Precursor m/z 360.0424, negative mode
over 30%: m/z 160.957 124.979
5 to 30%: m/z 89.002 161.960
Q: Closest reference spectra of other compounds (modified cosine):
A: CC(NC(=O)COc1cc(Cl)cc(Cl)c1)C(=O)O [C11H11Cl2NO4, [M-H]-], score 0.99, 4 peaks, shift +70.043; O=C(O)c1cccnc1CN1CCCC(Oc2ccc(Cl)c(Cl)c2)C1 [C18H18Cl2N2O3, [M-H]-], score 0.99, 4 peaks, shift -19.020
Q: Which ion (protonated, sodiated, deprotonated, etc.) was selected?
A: [M-H]-
Q: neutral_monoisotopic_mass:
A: 361.0484
Q: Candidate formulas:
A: C15H17Cl2NO5 (+3.6 ppm), C14H12ClN7OS (-4.4 ppm), C15H15F3NO2PS (-4.6 ppm), C12H16F4NO3PS (-7.7 ppm); 130 CHNOPSFCl formulas within 10 ppm
Q: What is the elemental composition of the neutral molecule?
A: C15H17Cl2NO5
Q: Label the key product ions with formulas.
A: 160.957 C6H3Cl2O-; 124.979 C6H2ClO-; 89.002 C6HO-
Q: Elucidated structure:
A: O=C(O)CN(C(=O)COc1ccc(Cl)cc1Cl)C1CCOCC1
Q: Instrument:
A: Bruker timsTOF Pro 2
Q: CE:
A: 60 eV
Q: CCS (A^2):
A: 183.7
